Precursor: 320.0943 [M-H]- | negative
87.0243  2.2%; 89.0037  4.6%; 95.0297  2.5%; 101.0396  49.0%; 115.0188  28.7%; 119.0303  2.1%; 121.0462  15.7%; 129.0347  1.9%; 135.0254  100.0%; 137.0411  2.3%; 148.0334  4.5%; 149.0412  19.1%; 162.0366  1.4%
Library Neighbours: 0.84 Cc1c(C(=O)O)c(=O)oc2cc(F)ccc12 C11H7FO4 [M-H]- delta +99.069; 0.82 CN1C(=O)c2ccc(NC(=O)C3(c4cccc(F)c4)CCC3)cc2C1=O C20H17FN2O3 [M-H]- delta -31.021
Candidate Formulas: C16H16FNO5 (+1.0 ppm), C11H20ClN5O2S (-3.3 ppm), C12H12FN7O3 (+9.4 ppm); 58 CHNOPSFCl formulas within 10 ppm
Formula: C16H16FNO5
Fragments: 135.0254 C8H4FO-, 121.0462 C8H6F-, 115.0188 C8H3O-, 101.0396 C8H5-
Groups: carboxylic acid; amide; benzene ring; furan; aryl fluoride
Smiles: O=C(O)CN(C(=O)c1cc2cc(F)ccc2o1)C1CCOCC1
Instrument: Bruker timsTOF Pro 2
Collision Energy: 60 eV
Ccs: 178.0
